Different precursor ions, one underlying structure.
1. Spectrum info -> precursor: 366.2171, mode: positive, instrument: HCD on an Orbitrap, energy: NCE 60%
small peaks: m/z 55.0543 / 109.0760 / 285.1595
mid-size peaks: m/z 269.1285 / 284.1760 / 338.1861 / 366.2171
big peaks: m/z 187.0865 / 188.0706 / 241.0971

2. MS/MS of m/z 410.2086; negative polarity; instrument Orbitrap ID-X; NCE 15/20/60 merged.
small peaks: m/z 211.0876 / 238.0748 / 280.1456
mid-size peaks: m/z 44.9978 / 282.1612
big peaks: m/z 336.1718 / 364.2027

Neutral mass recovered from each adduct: 365.2098 from 366.2171 as [M+H]+; 365.2104 from 410.2086 as [M+HCOO]-.
{"formula": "C22H27N3O2", "fragments": "from the [M+HCOO]- precursor, 364.2027 C22H26N3O2-; 336.1718 C20H22N3O2-; 282.1612 C17H20N3O-", "smiles": "Cc1ccc2c(C(=O)N3CCCCCC3)cc(NC(=O)C3CCC3)cc2n1", "name": "N-[5-(AZEPANE-1-CARBONYL)-2-METHYLQUINOLIN-7-YL]CYCLOBUTANECARBOXAMIDE"}
